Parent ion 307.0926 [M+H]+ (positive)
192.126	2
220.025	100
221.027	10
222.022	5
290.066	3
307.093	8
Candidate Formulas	C12H16F2N2O3S (+1.2 ppm), C7H17ClF2N6OS (+4.0 ppm), C13H9F3N6 (+4.1 ppm), C9H15ClF4N4O (-5.6 ppm); 67 CHNOPSFCl formulas within 10 ppm
Formula	C12H16F2N2O3S
Fragments	290.066 C12H14F2NO3S+; 222.022 C10H8NO3S+; 220.025 C8H8F2NO2S+
Groups	amide, sulfone, aniline nitrogen, benzene ring
Smiles	FC(F)S(=O)(=O)c1ccccc1NCC(C)(C)C(N)=O
Instrument	Bruker timsTOF Pro 2
Collision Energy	20 eV
Ccs	160.5
